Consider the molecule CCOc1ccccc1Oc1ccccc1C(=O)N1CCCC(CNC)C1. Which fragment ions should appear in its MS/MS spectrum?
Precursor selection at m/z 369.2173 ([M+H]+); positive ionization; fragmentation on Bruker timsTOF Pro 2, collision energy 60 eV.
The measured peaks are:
strong (>30%): 185.0605 [C12H9O2+] 213.0550 [C13H9O3+]
medium (5-30%): 128.0630 129.0705 157.0655 [C11H9O+] 184.0525 [C12H8O2+] 212.0477
weak (<5%): 92.0261 [C6H4O+] 115.0548 127.0547 139.0550 [C11H7+] 141.0707 [C11H9+] 167.0501 [C12H7O+] 171.0452 [C11H7O2+] 241.0864 [C15H13O3+]
